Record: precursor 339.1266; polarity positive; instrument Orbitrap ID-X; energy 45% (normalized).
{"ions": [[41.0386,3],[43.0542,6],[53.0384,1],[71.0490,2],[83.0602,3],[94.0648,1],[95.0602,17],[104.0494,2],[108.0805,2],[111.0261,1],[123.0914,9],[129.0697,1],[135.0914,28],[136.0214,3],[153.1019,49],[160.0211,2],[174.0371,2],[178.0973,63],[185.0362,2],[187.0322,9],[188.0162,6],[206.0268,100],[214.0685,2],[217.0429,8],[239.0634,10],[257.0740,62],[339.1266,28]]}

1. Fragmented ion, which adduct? [M+H]+
2. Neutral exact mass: 338.1201
3. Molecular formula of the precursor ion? C18H19N4OS+
4. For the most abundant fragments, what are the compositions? 257.0740 C14H13N2OS+; 239.0634 C14H11N2S+; 178.0973 C9H12N3O+; 135.0914 C8H11N2+; 95.0602 C5H7N2+
5. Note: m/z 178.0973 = C9H12N3O+
6. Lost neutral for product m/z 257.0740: C4H6N2
7. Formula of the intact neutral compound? C18H18N4OS
8. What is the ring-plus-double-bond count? 12
9. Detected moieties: amide; benzene ring; pyrazole; thiazole
10. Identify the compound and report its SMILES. Cc1cnn(CC2CN(C(=O)c3csc(-c4ccccc4)n3)C2)c1
11. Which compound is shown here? 4-{3-[(4-methyl-1H-pyrazol-1-yl)methyl]azetidine-1-carbonyl}-2-phenyl-1,3-thiazole
